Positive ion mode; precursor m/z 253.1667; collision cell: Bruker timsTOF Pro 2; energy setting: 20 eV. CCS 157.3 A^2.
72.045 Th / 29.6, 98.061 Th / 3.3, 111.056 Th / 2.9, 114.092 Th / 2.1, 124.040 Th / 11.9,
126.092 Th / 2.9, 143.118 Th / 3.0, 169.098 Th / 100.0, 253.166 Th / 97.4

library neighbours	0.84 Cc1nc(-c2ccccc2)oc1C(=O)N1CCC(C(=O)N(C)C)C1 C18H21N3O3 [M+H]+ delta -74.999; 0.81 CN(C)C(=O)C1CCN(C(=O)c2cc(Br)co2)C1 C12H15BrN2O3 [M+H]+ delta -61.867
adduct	[M+H]+
neutral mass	252.1586
formula	C12H20N4O2
groups	amide; pyrrolidine
smiles	CN(C)C(=O)C1CCN(c2nc(C(C)C)no2)C1
